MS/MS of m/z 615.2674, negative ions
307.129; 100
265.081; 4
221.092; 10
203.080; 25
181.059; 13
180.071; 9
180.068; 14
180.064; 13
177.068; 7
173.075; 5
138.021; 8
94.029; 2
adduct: [2M-H]-
formula: C15H20N2O5
fragments: 307.129 C15H19N2O5-; 265.081 C12H13N2O5-; 221.092 C11H13N2O3-; 177.068 C9H9N2O2-; 138.021 C6H4NO3-
smiles: c1ccc(OC(C)C)c(C(=O)N2CCOC(CC(=O)O)C2)n1
instrument: Bruker timsTOF Pro 2
collision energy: stepped 20/40/60 eV
ccs: 236.4
